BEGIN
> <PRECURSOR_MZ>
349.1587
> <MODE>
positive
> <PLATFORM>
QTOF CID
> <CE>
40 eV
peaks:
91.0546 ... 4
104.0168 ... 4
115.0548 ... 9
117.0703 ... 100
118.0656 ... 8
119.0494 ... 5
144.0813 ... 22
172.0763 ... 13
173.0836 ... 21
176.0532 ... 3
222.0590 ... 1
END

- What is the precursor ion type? [M+H]+
- MONOISOTOPIC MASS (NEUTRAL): 348.1508
- Which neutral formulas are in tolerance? C8H20ClF3N10 (+0.3 ppm), C18H24N2O3S (+1.9 ppm), C12H27Cl2FN4O2 (+5.5 ppm); 67 CHNOPSFCl formulas within 10 ppm
- Formula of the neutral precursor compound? C18H24N2O3S
- What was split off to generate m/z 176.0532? C8H15NO3
- Write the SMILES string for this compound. Cc1ccc(-c2nc(CS(=O)C(C)C(=O)NC(C)(C)C)co2)cc1
